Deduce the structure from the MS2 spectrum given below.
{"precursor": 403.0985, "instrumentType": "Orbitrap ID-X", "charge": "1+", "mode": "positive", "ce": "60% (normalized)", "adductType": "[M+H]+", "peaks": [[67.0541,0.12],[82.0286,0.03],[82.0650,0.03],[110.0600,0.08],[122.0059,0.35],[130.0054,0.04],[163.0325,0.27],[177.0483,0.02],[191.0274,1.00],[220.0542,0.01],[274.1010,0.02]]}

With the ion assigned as [M+H]+, the free molecule has mass 403.0985 - 1.0073 = 402.0912.
Formula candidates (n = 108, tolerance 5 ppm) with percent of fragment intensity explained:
C17H15FN6O3S +0.5 ppm, 100%
C18H19N4O3PS -0.8 ppm, 100%
C19H19ClN4O2S -1.2 ppm, 100%
C16H22N2O6S2 -1.8 ppm, 100%
Fragments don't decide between C19H19ClN4O2S and C16H22N2O6S2 here. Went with C19H19ClN4O2S (-1.2 ppm, RDBE 12).
Candidate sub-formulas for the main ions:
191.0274 C9H7N2OS+, loss of C10H13ClN2O
163.0325 C8H7N2S+, loss of C11H13ClN2O2
130.0054 C5H5ClNO+, loss of C14H15N3OS
110.0600 C6H8NO+, loss of C13H12ClN3OS
67.0541 C5H7+, loss of C14H13ClN4O2S
This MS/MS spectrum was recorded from Cn1nc(-c2cccs2)cc1C(=O)N1CCCC(Oc2ccncc2Cl)C1, which has the formula C19H19ClN4O2S.
